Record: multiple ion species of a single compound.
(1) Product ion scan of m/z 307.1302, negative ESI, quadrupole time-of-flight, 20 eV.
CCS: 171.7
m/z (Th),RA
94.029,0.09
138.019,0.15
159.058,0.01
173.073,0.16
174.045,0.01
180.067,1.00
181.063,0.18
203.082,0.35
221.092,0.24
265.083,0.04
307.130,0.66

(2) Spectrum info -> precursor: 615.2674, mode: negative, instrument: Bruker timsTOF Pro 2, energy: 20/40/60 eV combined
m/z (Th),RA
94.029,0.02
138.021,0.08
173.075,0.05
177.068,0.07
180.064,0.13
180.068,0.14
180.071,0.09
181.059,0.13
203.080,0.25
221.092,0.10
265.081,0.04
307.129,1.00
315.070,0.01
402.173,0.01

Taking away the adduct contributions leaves 308.1375 from 307.1302 as [M-H]-; 308.1373 from 615.2674 as [2M-H]-.
Which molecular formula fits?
C15H20N2O5
Peak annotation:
from the [M-H]- precursor, 221.092 C11H13N2O3-; 203.082 C11H11N2O2-; 181.063 C8H9N2O3-; 173.073 C10H9N2O-; 138.019 C6H4NO3-
Translate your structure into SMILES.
C1(CC(=O)O)CN(C(=O)c2ncccc2OC(C)C)CCO1
